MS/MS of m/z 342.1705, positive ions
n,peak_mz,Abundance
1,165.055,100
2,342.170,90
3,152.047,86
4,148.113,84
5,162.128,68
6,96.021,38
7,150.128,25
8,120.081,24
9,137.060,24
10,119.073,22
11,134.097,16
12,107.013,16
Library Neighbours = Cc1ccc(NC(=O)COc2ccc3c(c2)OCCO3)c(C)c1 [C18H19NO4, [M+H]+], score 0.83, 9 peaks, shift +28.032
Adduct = [M+H]+
Candidate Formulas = C20H23NO4 (+1.5 ppm), C12H27N3O6S (+3.4 ppm), C17H27NO4S (-8.4 ppm), C12H24FN3O7 (+10.0 ppm); 41 CHNOPSFCl formulas within 10 ppm
Formula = C20H23NO4
Fragments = 165.055 C9H9O3+; 162.128 C11H16N+; 150.128 C10H16N+; 148.113 C10H14N+; 96.021 C5H4O2+
Smiles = CCc1cccc(CC)c1NC(=O)COc1ccc2c(c1)OCCO2
Instrument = Bruker timsTOF Pro 2
Collision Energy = stepped 20/40/60 eV
Ccs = 182.9
